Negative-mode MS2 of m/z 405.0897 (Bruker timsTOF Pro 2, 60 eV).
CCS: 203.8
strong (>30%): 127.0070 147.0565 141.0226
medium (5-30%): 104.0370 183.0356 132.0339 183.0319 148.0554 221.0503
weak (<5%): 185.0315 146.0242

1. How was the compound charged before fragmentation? [M-H]-
2. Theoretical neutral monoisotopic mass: 406.0963
3. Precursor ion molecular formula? C19H19Cl2N4O2-
4. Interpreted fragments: 147.0565 C8H7N2O-; 141.0226 C6H6ClN2-; 127.0070 C5H4ClN2-; 104.0370 C6H4N2-
5. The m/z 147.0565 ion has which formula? C8H7N2O-
6. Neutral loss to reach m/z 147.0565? C11H12Cl2N2O
7. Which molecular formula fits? C19H20Cl2N4O2
8. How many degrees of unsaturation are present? 11
9. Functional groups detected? amide, aniline nitrogen, benzene ring, pyridine, piperidine, aryl chloride
10. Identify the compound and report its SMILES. C1CC(C(=O)Nc2ccc(Cl)c(NC(C)=O)c2)CCN1c1ccc(Cl)cn1
